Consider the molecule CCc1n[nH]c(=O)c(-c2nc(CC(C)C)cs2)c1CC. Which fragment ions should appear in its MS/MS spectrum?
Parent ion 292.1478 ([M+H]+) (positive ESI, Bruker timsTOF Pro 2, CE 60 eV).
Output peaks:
(178.0988 100)
(150.0379 25)
(163.0751 22)
(149.0304 22)
(162.0675 21)
(164.0826 20)
(205.0807 11)
Collision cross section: 167.6
